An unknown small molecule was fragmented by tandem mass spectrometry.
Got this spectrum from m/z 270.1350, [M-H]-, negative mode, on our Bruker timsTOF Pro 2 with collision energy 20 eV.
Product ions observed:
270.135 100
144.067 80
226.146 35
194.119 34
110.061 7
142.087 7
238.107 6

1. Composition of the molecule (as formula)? C13H21NO5
2. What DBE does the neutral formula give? 4
3. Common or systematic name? 3-methoxy-1-[2-(1-methoxycyclobutyl)acetyl]pyrrolidine-3-carboxylic acid
4. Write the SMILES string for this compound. COC1(CC(=O)N2CCC(OC)(C(=O)O)C2)CCC1
